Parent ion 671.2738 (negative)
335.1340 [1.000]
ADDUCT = [2M-H]-
FORMULA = C16H18F2N4O2
INSTRUMENT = Bruker timsTOF Pro 2
COLLISION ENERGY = stepped 20/40/60 eV
CCS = 242.8
